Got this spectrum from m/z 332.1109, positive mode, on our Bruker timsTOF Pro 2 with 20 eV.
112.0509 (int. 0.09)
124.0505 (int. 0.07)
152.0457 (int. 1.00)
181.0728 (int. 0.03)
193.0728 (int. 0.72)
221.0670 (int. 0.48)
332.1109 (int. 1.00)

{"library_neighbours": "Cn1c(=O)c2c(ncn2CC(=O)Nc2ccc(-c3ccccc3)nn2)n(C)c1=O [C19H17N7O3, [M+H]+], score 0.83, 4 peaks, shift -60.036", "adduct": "[M+H]+", "candidate_formulas": "C13H13N7O4 (+2.2 ppm), C11H18FN7S2 (-3.9 ppm), C9H17F3N5O3P (+4.6 ppm), C11H23FNO5PS (+5.3 ppm); 64 CHNOPSFCl formulas within 10 ppm", "formula": "C13H13N7O4", "smiles": "Cn1c(=O)c2c(ncn2CC(=O)Nc2ccc(O)nn2)n(C)c1=O", "name": "2-(1,3-dimethyl-2,6-dioxo-2,3,6,7-tetrahydro-1H-purin-7-yl)-N-(6-hydroxypyridazin-3-yl)acetamide"}
